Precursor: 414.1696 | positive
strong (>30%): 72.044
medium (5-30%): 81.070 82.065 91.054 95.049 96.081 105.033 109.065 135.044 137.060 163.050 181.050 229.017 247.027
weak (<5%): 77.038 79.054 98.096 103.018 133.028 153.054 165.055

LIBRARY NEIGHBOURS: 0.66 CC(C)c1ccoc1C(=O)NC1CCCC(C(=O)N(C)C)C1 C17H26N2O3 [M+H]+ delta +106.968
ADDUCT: [M+H]+
NEUTRAL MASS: 413.1621
CANDIDATE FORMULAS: C16H21F2N7O4 (0.0 ppm), C14H23F4N7OS (+0.6 ppm), C18H27N3O6S (+0.6 ppm), C26H23NO4 (-0.9 ppm); 66 CHNOPSFCl formulas within 5 ppm
FORMULA: C18H27N3O6S
DIAGNOSTIC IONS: 135.044 = methylenedioxybenzyl or methoxybenzoyl; 105.033 = benzoyl
SMILES: COC(=O)c1ccc(OC)c(S(=O)(=O)NCC2CCN(C(=O)N(C)C)CC2)c1
INSTRUMENT: Orbitrap ID-X
COLLISION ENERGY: 60% (normalized)
